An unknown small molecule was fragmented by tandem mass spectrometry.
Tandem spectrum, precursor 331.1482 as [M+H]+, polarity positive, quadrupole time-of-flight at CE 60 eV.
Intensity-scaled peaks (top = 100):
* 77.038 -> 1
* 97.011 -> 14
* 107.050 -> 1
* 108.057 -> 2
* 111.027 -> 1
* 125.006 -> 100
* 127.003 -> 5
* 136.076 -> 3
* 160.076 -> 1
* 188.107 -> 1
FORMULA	C18H22N2O2S
SMILES	COc1cccc(N2CCC(CNC(=O)c3ccc(C)s3)C2)c1
